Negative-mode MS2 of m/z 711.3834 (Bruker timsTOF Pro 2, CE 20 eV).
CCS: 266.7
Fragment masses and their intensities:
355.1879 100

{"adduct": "[2M-H]-", "formula": "C18H24N6O2", "fragments": "355.1879 C18H23N6O2-"}
